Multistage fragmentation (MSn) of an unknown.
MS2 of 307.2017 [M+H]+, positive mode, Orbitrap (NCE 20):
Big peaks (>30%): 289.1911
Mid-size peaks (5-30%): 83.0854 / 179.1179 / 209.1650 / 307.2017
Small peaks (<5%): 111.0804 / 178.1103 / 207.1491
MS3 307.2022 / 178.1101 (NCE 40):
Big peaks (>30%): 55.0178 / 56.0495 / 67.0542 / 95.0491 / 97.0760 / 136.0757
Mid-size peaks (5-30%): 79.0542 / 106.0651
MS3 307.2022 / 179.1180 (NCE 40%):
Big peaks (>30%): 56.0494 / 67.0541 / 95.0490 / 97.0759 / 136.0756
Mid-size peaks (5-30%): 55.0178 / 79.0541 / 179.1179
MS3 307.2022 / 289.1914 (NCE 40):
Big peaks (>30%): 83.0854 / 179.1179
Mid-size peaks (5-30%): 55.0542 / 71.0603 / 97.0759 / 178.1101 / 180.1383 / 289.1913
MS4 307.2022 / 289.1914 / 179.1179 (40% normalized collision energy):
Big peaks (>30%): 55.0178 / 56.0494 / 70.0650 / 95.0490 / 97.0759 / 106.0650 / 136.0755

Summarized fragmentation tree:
C17H27N2O3+, minus C7H13O2 gives C10H14N2O+
C17H27N2O3+, minus C7H12O2 gives C10H15N2O+
C17H27N2O3+, minus H2O gives C17H25N2O2+, minus C7H10O gives C10H15N2O+
{"formula": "C17H26N2O3", "smiles": "O=C(C1CCCCC1)N1CCN(CC(O)c2ccco2)CC1"}
